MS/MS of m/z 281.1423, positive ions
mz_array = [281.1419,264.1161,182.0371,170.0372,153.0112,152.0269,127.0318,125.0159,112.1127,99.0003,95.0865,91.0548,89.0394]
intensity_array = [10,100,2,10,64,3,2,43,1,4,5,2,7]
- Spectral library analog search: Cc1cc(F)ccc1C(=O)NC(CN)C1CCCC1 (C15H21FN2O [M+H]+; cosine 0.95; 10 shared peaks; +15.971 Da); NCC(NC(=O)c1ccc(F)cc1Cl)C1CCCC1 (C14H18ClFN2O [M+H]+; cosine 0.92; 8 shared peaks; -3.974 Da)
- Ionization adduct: [M+H]+
- Neutral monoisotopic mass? 280.1342
- Give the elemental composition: C15H21ClN2O
- Which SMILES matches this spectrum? Cc1cc(Cl)cc(C(=O)NC(CN)C2CCCC2)c1
- Which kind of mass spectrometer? Bruker timsTOF Pro 2
- Collision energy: 20/40/60 eV combined
- CCS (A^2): 174.3
